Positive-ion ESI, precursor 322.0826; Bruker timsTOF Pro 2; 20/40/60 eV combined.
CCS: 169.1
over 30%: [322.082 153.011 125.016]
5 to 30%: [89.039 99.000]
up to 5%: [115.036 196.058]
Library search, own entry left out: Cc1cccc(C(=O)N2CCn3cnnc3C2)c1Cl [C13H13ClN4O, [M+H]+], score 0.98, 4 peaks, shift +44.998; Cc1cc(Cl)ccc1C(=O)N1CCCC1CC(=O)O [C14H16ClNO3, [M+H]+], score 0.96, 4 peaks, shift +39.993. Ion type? [M+H]+. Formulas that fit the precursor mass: C10H17ClN5O3P (-1.3 ppm), C14H15ClF3NO2 (+3.1 ppm), C9H15F4N3O3S (-5.3 ppm), C10H19F3NO3PS (-6.9 ppm), C9H22Cl2N3O3P (-7.0 ppm); 70 CHNOPSFCl formulas within 10 ppm. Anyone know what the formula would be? C14H15ClF3NO2. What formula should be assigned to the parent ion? C14H16ClF3NO2+. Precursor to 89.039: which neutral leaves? C10H10ClF2NO. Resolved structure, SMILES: Cc1cc(C(=O)N2CCC(O)(C(F)(F)F)CC2)ccc1Cl.
